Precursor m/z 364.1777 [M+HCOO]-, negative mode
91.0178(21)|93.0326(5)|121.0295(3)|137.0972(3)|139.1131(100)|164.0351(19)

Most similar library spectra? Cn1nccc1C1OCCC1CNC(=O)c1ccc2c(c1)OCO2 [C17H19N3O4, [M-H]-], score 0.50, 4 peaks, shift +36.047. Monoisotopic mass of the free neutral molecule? 319.1784. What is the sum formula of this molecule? C18H25NO4. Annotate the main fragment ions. 164.0351 C8H6NO3-; 139.1131 C9H15O-; 137.0972 C9H13O-; 93.0326 C6H5O-; 91.0178 C6H3O-. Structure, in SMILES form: O=C(NCC(CO)CC1CCCCC1)c1ccc2c(c1)OCO2. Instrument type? Bruker timsTOF Pro 2. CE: 60 eV. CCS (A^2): 194.8.
